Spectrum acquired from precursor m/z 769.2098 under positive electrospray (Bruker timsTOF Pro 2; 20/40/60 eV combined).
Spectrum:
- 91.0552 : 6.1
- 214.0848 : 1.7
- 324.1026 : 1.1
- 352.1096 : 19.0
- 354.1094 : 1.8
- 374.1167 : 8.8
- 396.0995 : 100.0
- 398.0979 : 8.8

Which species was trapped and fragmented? [2M+Na]+
Neutral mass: 373.1096
Give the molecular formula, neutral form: C18H19N3O4S
Informative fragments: 91.0552 = benzyl/tropylium
What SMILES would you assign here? COCCN(Cc1ccccc1)C(=O)Cn1nc(-c2cccs2)oc1=O
Which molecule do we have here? N-benzyl-N-(2-methoxyethyl)-2-[2-oxo-5-(thiophen-2-yl)-2,3-dihydro-1,3,4-oxadiazol-3-yl]acetamide
